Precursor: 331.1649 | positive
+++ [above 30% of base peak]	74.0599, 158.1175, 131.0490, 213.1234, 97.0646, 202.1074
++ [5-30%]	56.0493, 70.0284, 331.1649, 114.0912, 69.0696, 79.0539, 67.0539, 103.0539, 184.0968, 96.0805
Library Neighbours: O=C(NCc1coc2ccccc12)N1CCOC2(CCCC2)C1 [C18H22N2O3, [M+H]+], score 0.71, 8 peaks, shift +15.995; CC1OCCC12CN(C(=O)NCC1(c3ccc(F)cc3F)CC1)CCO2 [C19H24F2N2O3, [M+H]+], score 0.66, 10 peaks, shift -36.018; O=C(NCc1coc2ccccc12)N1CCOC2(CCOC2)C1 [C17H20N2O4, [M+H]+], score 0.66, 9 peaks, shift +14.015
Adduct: [M+H]+
Candidate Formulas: C18H22N2O4 (-1.0 ppm), C13H22F4N2O3 (+2.9 ppm), C9H21F3N8S (+4.3 ppm); 23 CHNOPSFCl formulas within 5 ppm
Formula: C18H22N2O4
Precursor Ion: C18H23N2O4+
Smiles: C1CCOCC12CN(C(=O)NCc1coc3ccccc13)CCO2
Instrument: Orbitrap ID-X
Collision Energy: merged NCE 20/30/60
